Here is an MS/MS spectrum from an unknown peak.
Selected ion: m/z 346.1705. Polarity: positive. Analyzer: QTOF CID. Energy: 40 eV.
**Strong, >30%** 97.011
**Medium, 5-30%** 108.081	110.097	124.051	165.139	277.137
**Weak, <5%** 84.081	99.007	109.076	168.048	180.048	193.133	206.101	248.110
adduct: [M+H]+
formula: C17H23N5OS
smiles: O=C(CCn1cncn1)N(Cc1ccsc1)C1CC12CCNCC2
